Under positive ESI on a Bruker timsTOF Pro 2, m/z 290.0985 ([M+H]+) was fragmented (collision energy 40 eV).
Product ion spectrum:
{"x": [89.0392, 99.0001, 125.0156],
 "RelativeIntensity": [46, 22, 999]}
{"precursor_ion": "C13H21ClNO2S+", "fragments": "125.0156 C7H6Cl+, 89.0392 C7H5+", "formula": "C13H20ClNO2S", "rdbe": "4", "smiles": "C(C)(CS(C)(=O)=O)N(CC)Cc1ccccc1Cl"}
